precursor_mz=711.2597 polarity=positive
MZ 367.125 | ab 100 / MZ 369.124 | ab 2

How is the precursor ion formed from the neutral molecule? [2M+Na]+. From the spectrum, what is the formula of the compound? C16H19F3N2O3. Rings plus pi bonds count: 7. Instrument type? Bruker timsTOF Pro 2. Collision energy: 20 eV. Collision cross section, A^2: 251.1.
